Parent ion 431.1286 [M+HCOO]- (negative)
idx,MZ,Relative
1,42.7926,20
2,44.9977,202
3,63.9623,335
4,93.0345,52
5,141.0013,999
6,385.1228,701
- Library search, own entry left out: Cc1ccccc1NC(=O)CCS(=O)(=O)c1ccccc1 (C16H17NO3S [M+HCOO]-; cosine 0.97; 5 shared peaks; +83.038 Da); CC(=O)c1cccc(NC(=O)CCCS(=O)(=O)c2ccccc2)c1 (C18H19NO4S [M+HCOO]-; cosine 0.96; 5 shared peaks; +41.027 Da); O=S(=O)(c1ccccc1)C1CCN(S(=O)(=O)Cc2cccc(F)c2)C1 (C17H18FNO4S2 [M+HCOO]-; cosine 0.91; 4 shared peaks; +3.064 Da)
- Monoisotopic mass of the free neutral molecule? 386.1300
- Suggest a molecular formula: C20H22N2O4S
- Which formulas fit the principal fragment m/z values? 385.1228 C20H21N2O4S-, 141.0013 C6H5O2S-, 63.9623 O2S-
- From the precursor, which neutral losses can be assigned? CH2O2 (formic acid from the adduct) to 385.1228
- Predicted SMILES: CN(C)C(=O)c1cccc(C(=O)NC2CC(S(=O)(=O)c3ccccc3)C2)c1
- Instrument: Orbitrap ID-X, MSn scans merged into one pseudo-MS2
- CE: NCE 15/20/40/60 merged
